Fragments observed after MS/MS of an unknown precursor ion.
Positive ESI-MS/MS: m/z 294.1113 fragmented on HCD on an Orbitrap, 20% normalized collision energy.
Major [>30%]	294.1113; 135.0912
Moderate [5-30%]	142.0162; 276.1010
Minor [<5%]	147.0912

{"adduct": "[M+H]+", "formula": "C13H16ClN5O", "smiles": "Cn1nccc1C1(O)CCN(c2ncncc2Cl)CC1"}
